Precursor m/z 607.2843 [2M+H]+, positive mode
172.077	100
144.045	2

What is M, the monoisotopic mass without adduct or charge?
303.1383
Best-fit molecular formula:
C16H18FN3O2
Which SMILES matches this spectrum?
CCn1cc(C(=O)N2CC(F)CC2C(N)=O)c2ccccc21
Which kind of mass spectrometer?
Bruker timsTOF Pro 2
CE:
60 eV
CCS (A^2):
231.4
